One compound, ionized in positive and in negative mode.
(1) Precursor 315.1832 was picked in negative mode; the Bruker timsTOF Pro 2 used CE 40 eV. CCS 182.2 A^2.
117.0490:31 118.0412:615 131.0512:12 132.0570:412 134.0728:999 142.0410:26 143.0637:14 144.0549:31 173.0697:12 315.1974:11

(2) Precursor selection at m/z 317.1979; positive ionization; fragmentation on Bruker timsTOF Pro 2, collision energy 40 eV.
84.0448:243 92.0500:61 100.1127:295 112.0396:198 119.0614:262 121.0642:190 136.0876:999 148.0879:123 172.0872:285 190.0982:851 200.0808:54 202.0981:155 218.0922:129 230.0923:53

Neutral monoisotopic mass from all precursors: 316.1905 from 315.1832 as [M-H]-, 316.1906 from 317.1979 as [M+H]+.
Formula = C17H24N4O2
Fragments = from the [M-H]- precursor, 144.0549 C8H6N3-, 134.0728 C7H8N3-, 132.0570 C7H6N3-, 118.0412 C6H4N3-
Smiles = CCC(CC)N1CC(C(=O)Nc2nccnc2C2CC2)CC1=O
